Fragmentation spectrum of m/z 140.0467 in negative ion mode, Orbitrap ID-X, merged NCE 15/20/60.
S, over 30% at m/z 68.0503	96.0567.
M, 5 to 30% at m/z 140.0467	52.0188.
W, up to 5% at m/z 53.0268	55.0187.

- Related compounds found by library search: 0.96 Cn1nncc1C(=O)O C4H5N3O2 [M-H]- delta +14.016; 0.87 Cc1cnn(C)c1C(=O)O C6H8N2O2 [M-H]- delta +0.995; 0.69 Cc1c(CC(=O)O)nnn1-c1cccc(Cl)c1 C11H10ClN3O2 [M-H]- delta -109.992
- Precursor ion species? [M-H]-
- what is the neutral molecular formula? C5H7N3O2
- Which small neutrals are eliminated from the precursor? CO2 (carbon dioxide) to 96.0567
- Suggested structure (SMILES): Cc1nnn(C)c1C(=O)O
